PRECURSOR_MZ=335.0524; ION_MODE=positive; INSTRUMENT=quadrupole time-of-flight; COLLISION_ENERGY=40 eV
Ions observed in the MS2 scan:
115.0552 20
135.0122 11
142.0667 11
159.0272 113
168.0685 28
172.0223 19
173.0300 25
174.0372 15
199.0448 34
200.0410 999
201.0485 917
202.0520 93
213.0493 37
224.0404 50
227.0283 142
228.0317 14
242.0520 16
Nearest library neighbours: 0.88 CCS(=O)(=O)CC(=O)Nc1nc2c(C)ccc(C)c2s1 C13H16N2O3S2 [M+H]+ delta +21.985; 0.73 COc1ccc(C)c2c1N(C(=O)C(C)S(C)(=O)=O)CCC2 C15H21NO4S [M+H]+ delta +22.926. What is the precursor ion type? [M+H]+. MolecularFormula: C15H14N2O3S2. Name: 2-(ethanesulfonyl)-N-{naphtho[1,2-d][1,3]thiazol-2-yl}acetamide. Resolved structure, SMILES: CCS(=O)(=O)CC(=O)Nc1nc2c(ccc3ccccc32)s1.
